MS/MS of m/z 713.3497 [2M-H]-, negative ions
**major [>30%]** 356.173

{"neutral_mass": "357.1801", "formula": "C18H23N5O3", "instrument": "Bruker timsTOF Pro 2", "collision_energy": "20 eV", "ccs": "261.1"}
